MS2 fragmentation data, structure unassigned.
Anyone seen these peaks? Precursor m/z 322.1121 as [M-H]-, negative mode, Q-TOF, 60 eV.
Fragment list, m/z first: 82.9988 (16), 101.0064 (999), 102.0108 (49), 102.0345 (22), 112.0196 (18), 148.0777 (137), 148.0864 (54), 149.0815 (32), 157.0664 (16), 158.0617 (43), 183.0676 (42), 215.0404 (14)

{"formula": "C16H21NO4S", "smiles": "C1CC(C(=O)O)(S(C)=O)CCN1C(=O)c1ccccc1CC"}
